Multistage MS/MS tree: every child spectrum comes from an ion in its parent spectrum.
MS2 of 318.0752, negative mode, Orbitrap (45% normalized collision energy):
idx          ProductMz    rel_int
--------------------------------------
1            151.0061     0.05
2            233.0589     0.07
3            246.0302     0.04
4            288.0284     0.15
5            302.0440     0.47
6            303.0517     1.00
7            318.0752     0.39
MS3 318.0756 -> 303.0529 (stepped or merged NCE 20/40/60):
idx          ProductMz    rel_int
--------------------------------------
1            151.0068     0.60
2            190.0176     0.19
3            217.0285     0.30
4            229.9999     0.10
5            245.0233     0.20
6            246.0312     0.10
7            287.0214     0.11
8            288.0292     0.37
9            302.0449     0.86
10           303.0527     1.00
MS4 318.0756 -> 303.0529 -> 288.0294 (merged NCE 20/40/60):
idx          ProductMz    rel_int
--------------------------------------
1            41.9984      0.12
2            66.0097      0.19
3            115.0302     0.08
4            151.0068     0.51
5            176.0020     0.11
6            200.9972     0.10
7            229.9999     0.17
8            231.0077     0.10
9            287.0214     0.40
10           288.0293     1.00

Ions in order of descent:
C14H13ClN5O2- -(CH3)-> C13H10ClN5O2- -(CH3)-> C12H7ClN5O2-
Which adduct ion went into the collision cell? [M-H]-
Write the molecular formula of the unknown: C14H14ClN5O2
SMILES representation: c1(Nc2cccc(Cl)c2)nc2c(c(=O)n(C)c(=O)n2C)n1C
